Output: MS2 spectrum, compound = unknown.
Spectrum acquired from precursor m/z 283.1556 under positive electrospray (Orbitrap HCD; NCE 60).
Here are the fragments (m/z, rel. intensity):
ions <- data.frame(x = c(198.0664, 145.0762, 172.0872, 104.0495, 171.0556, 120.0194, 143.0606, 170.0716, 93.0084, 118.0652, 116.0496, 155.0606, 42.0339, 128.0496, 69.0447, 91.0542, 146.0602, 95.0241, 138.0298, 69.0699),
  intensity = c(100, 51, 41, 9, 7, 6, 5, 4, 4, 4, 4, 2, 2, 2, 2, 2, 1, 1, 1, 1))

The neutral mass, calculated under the [M+H]+ assumption, is 283.1556 - 1.0073 = 282.1483 Da.
5 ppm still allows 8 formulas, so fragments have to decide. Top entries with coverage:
C8H20ClFN8 -0.1 ppm, 65%
C16H18N4O +0.9 ppm, 100%
C13H19FN4O2 -3.1 ppm, 35%
Top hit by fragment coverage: C16H18N4O [+0.9 ppm, RDBE 10]
Diagnostic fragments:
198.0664 C11H8N3O+, loss of C5H11N
172.0872 C10H10N3+, loss of C6H9NO
170.0716 C10H8N3+, loss of C6H11NO
120.0194 C5H2N3O+, loss of C11H17N
Substructures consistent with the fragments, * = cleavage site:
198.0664 *C(=O)Nc1cnc(-c2ccccc2)nc1
172.0872 *Nc1cnc(-c2ccccc2)nc1
170.0716 *Nc1cnc(-c2ccccc2)nc1
120.0194 *C(=O)Nc1cnc(*)nc1
Structure: c1cccc(-c2ncc(NC(=O)NC3(C)CCC3)cn2)c1 (C16H18N4O).
